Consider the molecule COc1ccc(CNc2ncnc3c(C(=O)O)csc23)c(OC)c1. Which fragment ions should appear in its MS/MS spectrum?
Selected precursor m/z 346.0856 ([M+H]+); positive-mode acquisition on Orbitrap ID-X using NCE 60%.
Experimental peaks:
77.0383 [3%] <C6H5+> | 91.0540 [24%] <C7H7+> | 95.0489 [4%] <C6H7O+> | 105.0445 [2%] | 106.0412 [2%] <C7H6O+> | 121.0647 [100%] <C8H9O+> | 139.0753 [18%] <C8H11O2+> | 149.0710 [6%] | 151.0754 [90%] <C9H11O2+>
